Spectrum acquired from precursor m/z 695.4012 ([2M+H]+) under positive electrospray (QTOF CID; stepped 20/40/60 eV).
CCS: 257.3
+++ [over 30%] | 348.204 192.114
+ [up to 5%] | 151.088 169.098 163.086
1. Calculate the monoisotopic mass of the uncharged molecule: 347.1957
2. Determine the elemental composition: C17H25N5O3
3. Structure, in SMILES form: CCOc1ncnc2c1CN(CC(=O)NC1CCCCNC1=O)CC2
4. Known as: 2-{4-ethoxy-5H,6H,7H,8H-pyrido[4,3-d]pyrimidin-6-yl}-N-(2-oxoazepan-3-yl)acetamide
